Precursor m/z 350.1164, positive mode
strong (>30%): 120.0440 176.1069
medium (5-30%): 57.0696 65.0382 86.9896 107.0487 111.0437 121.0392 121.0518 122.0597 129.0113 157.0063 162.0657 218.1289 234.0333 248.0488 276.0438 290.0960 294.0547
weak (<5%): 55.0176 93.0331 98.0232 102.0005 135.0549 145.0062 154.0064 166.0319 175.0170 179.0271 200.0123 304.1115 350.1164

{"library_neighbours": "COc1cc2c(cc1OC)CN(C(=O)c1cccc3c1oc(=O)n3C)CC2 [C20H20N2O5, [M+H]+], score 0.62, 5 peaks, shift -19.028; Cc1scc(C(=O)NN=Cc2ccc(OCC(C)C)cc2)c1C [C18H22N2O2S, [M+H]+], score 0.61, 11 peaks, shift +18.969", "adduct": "[M+H]+", "neutral_mass": "349.1096", "candidate_formulas": "C17H12FN7O (+1.1 ppm), C16H19N3O4S (-1.4 ppm), C8H21ClFN7O3S (-2.3 ppm); 45 CHNOPSFCl formulas within 5 ppm", "formula": "C16H19N3O4S", "precursor_ion": "C16H20N3O4S+", "smiles": "C1(NN=Cc2ccc(OCCCC)cc2)=NC(=O)C(CC(=O)O)S1", "instrument": "Orbitrap ID-X", "collision_energy": "NCE 45"}
